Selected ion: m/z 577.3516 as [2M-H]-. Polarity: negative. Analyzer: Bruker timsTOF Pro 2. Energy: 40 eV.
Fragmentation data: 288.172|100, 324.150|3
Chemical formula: C16H23N3O2
Calculated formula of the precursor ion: C32H45N6O4-
